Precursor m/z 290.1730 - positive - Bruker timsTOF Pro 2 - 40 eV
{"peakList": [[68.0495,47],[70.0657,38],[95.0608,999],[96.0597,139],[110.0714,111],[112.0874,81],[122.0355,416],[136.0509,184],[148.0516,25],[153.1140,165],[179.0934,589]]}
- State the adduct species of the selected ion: [M+H]+
- Anyone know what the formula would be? C13H19N7O
- Name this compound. 3-{5-methyl-4H,5H,6H,7H-pyrazolo[1,5-a]pyrazin-2-yl}-1-[2-(1H-pyrazol-4-yl)ethyl]urea
- SMILES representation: CN1CCn2nc(NC(=O)NCCc3cn[nH]c3)cc2C1
